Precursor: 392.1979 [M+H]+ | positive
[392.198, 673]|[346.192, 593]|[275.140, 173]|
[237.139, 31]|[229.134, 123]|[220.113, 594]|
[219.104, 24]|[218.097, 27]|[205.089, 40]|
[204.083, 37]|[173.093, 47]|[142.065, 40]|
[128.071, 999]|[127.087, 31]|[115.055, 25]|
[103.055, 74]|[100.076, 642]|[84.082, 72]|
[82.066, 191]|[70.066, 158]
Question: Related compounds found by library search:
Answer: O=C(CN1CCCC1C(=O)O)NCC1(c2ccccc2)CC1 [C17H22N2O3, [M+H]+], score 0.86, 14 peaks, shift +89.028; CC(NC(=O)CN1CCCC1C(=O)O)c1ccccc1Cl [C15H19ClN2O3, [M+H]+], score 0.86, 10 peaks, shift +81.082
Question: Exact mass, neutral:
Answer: 391.1896
Question: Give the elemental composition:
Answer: C23H25N3O3
Question: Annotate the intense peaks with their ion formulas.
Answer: 220.113 C16H14N+, 128.071 C6H10NO2+, 100.076 C5H10NO+
Question: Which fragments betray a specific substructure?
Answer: 70.066 = pyrrolinium (proline/pyrrolidine immonium)
Question: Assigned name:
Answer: 1-({[2-(1H-indol-3-yl)-2-phenylethyl]carbamoyl}methyl)pyrrolidine-2-carboxylic acid
Question: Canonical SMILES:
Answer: O=C(CN1CCCC1C(=O)O)NCC(c1ccccc1)c1c[nH]c2ccccc12
Question: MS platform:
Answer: Bruker timsTOF Pro 2
Question: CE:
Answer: 20/40/60 eV combined
Question: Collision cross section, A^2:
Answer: 192.6
